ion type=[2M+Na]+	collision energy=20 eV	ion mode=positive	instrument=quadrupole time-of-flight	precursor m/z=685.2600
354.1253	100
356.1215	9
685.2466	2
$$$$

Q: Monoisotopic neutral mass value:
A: 331.1354
Q: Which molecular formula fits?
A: C17H21N3O2S
